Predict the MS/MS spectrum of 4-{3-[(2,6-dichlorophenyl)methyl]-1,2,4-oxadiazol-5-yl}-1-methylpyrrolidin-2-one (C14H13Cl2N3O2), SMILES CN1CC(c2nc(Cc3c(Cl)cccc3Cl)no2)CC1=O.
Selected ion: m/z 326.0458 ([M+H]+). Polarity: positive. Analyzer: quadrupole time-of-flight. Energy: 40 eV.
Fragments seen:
98.060/25
123.000/4
158.977/100
166.030/6
200.999/5
255.008/2
Collision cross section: 192.0
